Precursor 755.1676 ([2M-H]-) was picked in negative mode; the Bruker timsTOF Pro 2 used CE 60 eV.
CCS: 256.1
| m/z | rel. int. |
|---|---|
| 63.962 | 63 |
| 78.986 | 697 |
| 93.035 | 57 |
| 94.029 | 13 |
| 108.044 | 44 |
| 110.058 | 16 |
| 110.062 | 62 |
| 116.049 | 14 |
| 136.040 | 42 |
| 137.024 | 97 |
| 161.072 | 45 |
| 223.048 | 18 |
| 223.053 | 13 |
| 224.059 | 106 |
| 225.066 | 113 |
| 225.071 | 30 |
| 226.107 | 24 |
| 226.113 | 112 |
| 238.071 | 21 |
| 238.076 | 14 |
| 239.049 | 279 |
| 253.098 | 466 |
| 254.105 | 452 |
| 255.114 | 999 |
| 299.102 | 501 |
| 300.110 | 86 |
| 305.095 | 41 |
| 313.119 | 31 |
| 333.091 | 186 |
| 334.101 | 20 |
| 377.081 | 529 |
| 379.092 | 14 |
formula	C17H18N2O6S
smiles	N(Cc1cc(C(=O)O)c(C)o1)C(=O)c1ccc2c(c1)CCN2S(C)(=O)=O
